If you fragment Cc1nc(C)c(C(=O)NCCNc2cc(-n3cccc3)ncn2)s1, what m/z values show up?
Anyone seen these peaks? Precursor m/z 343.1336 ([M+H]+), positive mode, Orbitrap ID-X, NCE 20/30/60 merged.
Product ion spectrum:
(70.995, 16)  (93.044, 2)  (112.021, 58)  (117.044, 2)  (134.071, 3)  (140.016, 100)  (161.082, 16)  (183.059, 30)  (187.098, 12)  (230.104, 5)  (325.123, 9)  (343.133, 87)
